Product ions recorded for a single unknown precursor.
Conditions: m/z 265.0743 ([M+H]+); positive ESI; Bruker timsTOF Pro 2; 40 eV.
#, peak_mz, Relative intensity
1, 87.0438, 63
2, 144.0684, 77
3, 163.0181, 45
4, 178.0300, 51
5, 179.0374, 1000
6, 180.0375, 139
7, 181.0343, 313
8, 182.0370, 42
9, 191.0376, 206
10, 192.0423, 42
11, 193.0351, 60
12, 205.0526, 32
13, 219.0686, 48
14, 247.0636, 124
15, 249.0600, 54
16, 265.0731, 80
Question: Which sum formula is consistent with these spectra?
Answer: C13H13ClN2O2
Question: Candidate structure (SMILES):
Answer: O=C(O)CCCNc1ccnc2cc(Cl)ccc12
